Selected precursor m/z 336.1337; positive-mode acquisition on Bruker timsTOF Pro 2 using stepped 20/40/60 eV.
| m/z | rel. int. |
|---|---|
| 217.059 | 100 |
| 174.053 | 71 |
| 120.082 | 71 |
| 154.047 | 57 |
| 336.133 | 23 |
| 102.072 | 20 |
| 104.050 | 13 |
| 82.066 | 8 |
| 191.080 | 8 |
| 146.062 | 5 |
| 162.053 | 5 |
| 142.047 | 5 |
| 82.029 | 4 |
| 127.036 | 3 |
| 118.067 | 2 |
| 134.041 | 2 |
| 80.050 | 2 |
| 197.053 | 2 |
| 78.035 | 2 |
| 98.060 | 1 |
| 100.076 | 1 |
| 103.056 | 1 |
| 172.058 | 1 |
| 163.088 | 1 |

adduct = [M+H]+
formula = C14H17F4N3O2
smiles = O=C(NCCc1cccc(C(F)(F)F)n1)N1CC(F)CC1CO
